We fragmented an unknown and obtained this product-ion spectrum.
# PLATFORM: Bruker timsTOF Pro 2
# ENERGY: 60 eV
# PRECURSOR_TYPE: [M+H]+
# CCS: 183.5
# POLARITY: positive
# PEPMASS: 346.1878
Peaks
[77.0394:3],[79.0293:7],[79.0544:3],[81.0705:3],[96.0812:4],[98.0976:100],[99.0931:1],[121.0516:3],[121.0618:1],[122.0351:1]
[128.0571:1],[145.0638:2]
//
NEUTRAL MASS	345.1801
FRAGMENTS	121.0516 C5H5N4+; 98.0976 C6H12N+; 96.0812 C6H10N+; 79.0293 C4H3N2+
FORMULA	C17H23N5O3
RDBE	9
SMILES	CC(C)(C)C(=O)N1CCC(Cn2c(-c3cnccn3)noc2=O)CC1
